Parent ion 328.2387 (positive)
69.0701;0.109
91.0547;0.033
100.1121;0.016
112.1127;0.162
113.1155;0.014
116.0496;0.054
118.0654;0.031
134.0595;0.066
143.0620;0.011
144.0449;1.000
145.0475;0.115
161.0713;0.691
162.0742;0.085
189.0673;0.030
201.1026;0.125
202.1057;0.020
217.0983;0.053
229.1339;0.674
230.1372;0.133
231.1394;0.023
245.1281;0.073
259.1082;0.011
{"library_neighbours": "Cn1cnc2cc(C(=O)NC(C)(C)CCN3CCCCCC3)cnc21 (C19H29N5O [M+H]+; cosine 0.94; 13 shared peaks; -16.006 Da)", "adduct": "[M+H]+", "neutral_mass": "327.2311", "formula": "C20H29N3O", "rdbe": "8", "smiles": "CC(C)(CCN1CCCCCC1)NC(=O)c1cccc(CC#N)c1", "instrument": "Bruker timsTOF Pro 2", "collision_energy": "40 eV", "ccs": "181.3"}
